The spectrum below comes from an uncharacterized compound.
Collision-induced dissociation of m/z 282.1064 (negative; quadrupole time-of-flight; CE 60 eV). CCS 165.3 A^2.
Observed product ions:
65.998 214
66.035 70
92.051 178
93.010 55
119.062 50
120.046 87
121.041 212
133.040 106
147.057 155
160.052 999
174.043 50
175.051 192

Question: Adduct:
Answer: [M-H]-
Question: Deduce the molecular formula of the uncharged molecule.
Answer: C13H15F2N3O2
Question: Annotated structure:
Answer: O=C(c1cc(=O)[nH]c(C2CC2)n1)N1CCCC1C(F)F
Question: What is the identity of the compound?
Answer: 2-cyclopropyl-6-[(2R)-2-(difluoromethyl)pyrrolidine-1-carbonyl]-3,4-dihydropyrimidin-4-one
